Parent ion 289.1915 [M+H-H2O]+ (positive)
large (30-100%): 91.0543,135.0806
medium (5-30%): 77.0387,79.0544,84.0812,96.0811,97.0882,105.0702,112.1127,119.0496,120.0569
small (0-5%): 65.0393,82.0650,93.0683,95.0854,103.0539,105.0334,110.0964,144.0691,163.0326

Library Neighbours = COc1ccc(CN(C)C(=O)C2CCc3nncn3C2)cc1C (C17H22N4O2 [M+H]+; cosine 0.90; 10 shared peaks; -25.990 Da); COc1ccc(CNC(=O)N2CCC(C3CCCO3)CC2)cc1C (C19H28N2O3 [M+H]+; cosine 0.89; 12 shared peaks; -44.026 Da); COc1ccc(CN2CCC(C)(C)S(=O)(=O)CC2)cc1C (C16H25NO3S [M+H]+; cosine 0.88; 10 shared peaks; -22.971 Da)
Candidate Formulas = C10H26N8OS (-0.8 ppm), C17H26N2O3 (+1.5 ppm), C17H26F4 (-7.4 ppm); 14 CHNOPSFCl formulas within 10 ppm
Formula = C17H26N2O3
Name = 2-(2-hydroxypropan-2-yl)-N-[(4-methoxy-3-methylphenyl)methyl]pyrrolidine-1-carboxamide
Smiles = COc1ccc(CNC(=O)N2CCCC2C(C)(C)O)cc1C
Instrument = Bruker timsTOF Pro 2
Collision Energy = 60 eV
Ccs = 173.8
